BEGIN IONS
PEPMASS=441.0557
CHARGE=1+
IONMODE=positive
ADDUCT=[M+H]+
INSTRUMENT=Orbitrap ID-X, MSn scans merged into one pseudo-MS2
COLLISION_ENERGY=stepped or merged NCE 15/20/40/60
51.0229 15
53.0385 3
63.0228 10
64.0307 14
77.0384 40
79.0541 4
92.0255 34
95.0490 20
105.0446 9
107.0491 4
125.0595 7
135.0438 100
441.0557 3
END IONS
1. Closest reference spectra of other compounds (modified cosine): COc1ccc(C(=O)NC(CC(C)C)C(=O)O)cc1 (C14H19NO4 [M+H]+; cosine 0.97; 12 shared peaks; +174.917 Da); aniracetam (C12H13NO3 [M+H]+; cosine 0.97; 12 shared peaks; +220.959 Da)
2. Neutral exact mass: 440.0484
3. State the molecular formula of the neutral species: C20H17BrN4O3
4. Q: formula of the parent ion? C20H18BrN4O3+
5. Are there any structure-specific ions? 135.0438 = methylenedioxybenzyl or methoxybenzoyl, 77.0384 = phenyl
6. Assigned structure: COc1ccc(C(=O)Nc2nccnc2C(=O)NCc2ccc(Br)cc2)cc1
7. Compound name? N-[(4-BROMOPHENYL)METHYL]-3-(4-METHOXYBENZAMIDO)PYRAZINE-2-CARBOXAMIDE
